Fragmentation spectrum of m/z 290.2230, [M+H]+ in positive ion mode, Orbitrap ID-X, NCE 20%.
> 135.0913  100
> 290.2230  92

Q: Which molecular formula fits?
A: C17H27N3O
Q: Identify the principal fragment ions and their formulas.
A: 135.0913 C8H11N2+
Q: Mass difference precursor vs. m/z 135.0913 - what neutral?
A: C9H17NO
Q: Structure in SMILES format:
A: Cn1ncc2c1CCCC2NC(=O)C1CCCC(C)(C)C1
